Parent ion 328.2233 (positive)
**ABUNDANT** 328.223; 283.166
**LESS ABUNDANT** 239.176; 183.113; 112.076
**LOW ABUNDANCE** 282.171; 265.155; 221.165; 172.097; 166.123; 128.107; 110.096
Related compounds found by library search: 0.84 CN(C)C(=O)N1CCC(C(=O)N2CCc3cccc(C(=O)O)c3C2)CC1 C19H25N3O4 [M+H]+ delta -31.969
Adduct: [M+H]+
Candidate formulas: C16H29N3O4 (+0.7 ppm), C9H29N9O2S (-1.4 ppm), C11H30ClN7O2 (+3.3 ppm), C17H25N7 (-3.4 ppm); 9 CHNOPSFCl formulas within 5 ppm
Which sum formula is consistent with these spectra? C16H29N3O4
Annotated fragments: 283.166 C14H23N2O4+, 239.176 C13H23N2O2+, 183.113 C9H15N2O2+, 128.107 C7H14NO+, 112.076 C6H10NO+
Structural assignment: CN(C)C(=O)N1CCC(C(=O)N2CC(CO)OC(C)(C)C2)CC1
MS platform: Orbitrap ID-X
Energy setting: NCE 20
